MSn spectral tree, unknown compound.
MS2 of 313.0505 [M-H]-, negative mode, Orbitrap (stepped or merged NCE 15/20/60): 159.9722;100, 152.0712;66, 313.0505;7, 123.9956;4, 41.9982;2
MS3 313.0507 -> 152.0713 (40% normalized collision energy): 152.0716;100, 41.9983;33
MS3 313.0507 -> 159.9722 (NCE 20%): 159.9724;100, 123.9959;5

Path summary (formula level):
C14H15Cl2N2O2- -(C6H5Cl2N)-> C8H10NO2-
C14H15Cl2N2O2- -(C8H11NO2)-> C6H4Cl2N-
Question: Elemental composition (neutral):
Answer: C14H16Cl2N2O2
Question: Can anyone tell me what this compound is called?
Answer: Lu AF21934
Question: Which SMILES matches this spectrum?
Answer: NC(=O)C1CCCCC1C(=O)Nc1ccc(Cl)c(Cl)c1
